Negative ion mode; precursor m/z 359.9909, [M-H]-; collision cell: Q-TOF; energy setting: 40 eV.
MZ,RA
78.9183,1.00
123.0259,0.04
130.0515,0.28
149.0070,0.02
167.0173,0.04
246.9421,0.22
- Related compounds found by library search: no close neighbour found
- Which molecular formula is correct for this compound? C13H16BrNO4S
- Peak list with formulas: 130.0515 C5H8NO3-, 123.0259 C7H7S-, 78.9183 Br-
- Please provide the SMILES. c1cc(Br)sc1CCCC(=O)N1CCOCC1C(=O)O
